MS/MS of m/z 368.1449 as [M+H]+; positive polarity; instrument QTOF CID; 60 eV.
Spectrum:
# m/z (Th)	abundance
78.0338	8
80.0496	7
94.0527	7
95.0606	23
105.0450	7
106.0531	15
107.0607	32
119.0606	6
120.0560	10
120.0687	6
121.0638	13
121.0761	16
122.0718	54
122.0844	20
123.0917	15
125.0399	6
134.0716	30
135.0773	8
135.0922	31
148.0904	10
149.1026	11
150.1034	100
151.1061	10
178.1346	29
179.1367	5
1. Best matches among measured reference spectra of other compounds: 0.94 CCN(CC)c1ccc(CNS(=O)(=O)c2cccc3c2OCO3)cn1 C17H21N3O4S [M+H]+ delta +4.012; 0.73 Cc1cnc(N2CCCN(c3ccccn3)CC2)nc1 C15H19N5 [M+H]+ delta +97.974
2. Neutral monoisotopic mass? 367.1366
3. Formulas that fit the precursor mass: C17H22FN3O3S (+2.8 ppm), C15H26ClNO7 (-5.9 ppm), C18H23FNO4P (+7.5 ppm); 83 CHNOPSFCl formulas within 10 ppm
4. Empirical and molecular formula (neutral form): C17H22FN3O3S
5. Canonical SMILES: CCN(CC)c1ccc(CNS(=O)(=O)c2ccc(F)c(OC)c2)cn1
